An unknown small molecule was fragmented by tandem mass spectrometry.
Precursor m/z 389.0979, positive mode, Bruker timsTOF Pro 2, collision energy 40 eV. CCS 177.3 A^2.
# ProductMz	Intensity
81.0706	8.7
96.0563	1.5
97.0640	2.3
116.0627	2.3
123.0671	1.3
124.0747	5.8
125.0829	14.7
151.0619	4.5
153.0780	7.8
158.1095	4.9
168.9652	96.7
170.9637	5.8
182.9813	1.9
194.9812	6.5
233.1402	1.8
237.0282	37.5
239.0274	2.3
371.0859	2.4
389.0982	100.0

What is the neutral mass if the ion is [M+H]+? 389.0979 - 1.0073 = 388.0906 Da.
Allowing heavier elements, C18H21BrN4O fits at +1.9 ppm (RDBE 10).
Interpretation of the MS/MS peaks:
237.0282 C12H14Br+, loss of C6H8N4O
194.9812 C9H8Br+, loss of C9H14N4O
168.9652 C7H6Br+, loss of C11H16N4O
153.0780 C6H9N4O+, loss of C12H13Br
125.0829 C5H9N4+, loss of C13H13BrO
124.0747 C7H10NO+, loss of C11H12BrN3
81.0706 C6H9+, loss of C12H13BrN4O
Bond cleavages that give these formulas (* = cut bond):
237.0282 *C1(c2cccc(Br)c2)CCCCC1
153.0780 *C(=O)N1CCn2ncnc2C1
125.0829 *N1CCn2ncnc2C1
81.0706 *C1(*)CCCCC1
On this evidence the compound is 7-[1-(3-bromophenyl)cyclohexanecarbonyl]-5H,6H,7H,8H-[1,2,4]triazolo[1,5-a]pyrazine (C18H21BrN4O), SMILES O=C(N1CCn2ncnc2C1)C1(c2cccc(Br)c2)CCCCC1.
